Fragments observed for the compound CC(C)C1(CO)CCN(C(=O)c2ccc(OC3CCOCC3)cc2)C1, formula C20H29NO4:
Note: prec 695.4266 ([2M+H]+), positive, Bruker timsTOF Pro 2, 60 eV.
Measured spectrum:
**large (> 30 %)** 205.087 [C12H13O3+], 348.217 [C20H30NO4+]
**medium (5–30 %)** 121.029 [C7H5O2+], 144.139 [C8H18NO+]
**small (≤ 5 %)** 126.128 [C8H16N+], 264.160 [C15H22NO3+]
